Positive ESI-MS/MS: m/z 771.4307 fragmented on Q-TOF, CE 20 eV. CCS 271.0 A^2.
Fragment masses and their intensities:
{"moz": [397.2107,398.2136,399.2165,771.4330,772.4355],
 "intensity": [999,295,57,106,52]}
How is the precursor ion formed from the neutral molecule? [2M+Na]+. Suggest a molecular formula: C21H30N2O4. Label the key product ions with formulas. 397.2107 C21H30N2NaO4+. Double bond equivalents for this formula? 8.
